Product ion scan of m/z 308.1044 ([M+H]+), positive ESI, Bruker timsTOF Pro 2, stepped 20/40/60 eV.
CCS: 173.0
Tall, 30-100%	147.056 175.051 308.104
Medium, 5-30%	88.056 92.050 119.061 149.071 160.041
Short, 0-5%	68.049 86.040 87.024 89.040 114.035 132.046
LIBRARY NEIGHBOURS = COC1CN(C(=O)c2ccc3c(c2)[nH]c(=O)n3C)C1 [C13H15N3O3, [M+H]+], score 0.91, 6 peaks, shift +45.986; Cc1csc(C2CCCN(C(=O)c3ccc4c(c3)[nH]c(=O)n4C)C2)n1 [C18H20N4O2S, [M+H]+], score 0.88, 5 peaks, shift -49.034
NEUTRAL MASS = 307.0968
FORMULA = C14H14FN3O4
SMILES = Cn1c(=O)[nH]c2ccc(C(=O)N3CCC(F)(C(=O)O)C3)cc21
